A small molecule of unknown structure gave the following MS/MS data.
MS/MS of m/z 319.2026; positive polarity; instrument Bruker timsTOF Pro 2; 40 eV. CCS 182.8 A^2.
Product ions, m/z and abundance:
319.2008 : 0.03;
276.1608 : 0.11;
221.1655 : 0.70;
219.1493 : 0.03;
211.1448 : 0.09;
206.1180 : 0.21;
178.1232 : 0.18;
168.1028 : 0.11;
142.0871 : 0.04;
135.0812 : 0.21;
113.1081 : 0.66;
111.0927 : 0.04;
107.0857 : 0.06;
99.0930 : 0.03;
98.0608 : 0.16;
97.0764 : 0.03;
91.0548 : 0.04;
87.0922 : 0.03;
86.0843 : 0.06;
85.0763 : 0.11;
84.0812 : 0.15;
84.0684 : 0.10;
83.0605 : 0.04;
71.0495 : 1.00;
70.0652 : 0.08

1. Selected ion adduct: [M+H]+
2. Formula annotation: C18H26N2O3
3. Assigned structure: Cc1ccc(OCCN2CCN(C(=O)C3CCCO3)CC2)cc1
